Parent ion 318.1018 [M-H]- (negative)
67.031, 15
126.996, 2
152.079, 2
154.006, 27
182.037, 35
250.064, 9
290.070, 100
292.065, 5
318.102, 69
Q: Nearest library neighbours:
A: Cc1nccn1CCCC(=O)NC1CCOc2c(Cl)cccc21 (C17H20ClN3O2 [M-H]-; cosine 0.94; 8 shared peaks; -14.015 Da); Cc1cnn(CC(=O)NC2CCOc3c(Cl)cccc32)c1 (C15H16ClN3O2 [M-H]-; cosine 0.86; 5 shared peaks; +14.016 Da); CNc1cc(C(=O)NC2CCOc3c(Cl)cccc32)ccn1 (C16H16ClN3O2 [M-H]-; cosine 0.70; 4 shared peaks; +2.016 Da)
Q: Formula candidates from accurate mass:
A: C16H18ClN3O2 (+1.0 ppm), C13H22Cl2F3N (+2.9 ppm), C10H22FNO7S (-3.2 ppm), C9H21NO11 (-7.5 ppm), C11H24ClFNO4P (-7.8 ppm); 55 CHNOPSFCl formulas within 10 ppm
Q: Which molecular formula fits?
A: C16H18ClN3O2
Q: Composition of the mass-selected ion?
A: C16H17ClN3O2-
Q: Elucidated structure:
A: O=C(CCCn1cccn1)NC1CCOc2c(Cl)cccc21
Q: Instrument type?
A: Bruker timsTOF Pro 2
Q: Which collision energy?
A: 20 eV
Q: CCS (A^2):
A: 175.2
